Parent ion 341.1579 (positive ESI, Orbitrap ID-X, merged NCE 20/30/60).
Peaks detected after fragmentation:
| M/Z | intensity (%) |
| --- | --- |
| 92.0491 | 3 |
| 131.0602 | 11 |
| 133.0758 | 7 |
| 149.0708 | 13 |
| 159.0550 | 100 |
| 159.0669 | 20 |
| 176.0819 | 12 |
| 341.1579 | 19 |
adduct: [M+H]+
precursor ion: C16H20F3N4O+
formula: C16H19F3N4O
groups: amide; tertiary amine; benzene ring; piperidine; imidazole; trifluoromethyl
smiles: Cn1cnc2cc(C(=O)NC3CCN(CC(F)(F)F)CC3)ccc21
